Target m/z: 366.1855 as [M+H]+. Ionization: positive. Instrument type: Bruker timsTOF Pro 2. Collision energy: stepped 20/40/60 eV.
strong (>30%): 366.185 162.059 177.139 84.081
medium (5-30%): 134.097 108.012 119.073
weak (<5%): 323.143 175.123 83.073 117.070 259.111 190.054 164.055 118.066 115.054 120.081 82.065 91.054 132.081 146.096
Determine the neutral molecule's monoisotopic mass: 365.1773
Annotate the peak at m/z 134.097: C9H12N+
If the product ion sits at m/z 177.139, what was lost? C7H11NO3S
Anyone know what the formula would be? C18H27N3O3S
Rings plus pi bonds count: 7
Give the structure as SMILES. Cc1ccccc1N1CCN(C(=O)C2CCCN(S(C)(=O)=O)C2)CC1
